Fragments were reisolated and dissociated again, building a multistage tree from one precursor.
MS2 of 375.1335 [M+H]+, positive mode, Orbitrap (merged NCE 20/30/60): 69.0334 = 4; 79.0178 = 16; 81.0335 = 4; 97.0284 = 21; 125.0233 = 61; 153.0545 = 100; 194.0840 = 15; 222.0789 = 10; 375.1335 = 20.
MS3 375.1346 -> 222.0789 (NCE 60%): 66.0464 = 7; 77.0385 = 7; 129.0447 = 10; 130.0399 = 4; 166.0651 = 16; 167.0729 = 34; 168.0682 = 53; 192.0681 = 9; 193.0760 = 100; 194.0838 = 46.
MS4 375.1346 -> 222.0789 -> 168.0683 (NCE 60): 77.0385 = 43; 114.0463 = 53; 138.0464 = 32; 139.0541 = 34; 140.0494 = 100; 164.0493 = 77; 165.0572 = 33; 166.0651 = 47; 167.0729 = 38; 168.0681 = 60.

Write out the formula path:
C22H19N2O4+ -(C8H9O3)-> C14H10N2O+ -(C3H2O)-> C11H8N2+
formula: C22H18N2O4
smiles: CCOC(=O)c1ccc(COc2ccc(-c3cnc4ccccc4n3)cc2)o1
